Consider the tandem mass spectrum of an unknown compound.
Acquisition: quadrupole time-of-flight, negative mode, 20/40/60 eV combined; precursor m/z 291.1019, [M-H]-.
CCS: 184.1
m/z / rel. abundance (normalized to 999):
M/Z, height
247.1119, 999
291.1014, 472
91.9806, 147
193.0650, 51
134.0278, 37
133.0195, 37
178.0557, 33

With [M-H]- as the ion type, we get M = 291.1019 + 1.0073 = 292.1092.
38 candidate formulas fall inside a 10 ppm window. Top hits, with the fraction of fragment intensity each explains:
C11H20N2O5S -0.4 ppm, 100%
C13H17N4O2P +0.9 ppm, 100%
C12H21O6P +5.5 ppm, 97%
Candidates C11H20N2O5S and C13H17N4O2P share identical fragment coverage; final call C11H20N2O5S (-0.4 ppm, RDBE 3).
Annotated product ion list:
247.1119 C10H19N2O3S-, loss of carbon dioxide (CO2)
193.0650 C6H13N2O3S-, loss of C5H6O2
178.0557 C6H12NO3S-, loss of C5H7NO2
134.0278 C4H8NO2S-, loss of C7H11NO3
133.0195 C4H7NO2S-, loss of C7H12NO3
91.9806 CH2NO2S-, loss of C10H17NO3
Candidate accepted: CC1CN(S(=O)(=O)N2CCC(C(=O)O)C2)CC(C)O1, C11H20N2O5S.
